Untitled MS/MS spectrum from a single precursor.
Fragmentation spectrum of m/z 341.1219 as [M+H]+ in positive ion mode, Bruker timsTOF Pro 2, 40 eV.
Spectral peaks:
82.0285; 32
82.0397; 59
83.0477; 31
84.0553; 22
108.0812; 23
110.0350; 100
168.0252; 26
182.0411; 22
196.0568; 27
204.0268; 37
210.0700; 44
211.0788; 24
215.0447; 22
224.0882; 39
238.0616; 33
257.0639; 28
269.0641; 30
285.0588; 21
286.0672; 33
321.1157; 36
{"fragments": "321.1157 C15H15F2N4O2+, 224.0882 C12H12F2NO+, 204.0268 C8H5F3NO2+, 110.0350 C4H4N3O+, 82.0397 C3H4N3+", "formula": "C15H15F3N4O2", "groups": "amide, benzene ring, trifluoromethyl", "smiles": "Cn1nncc1C(=O)N1CC(C)(C)Oc2ccc(C(F)(F)F)cc21"}
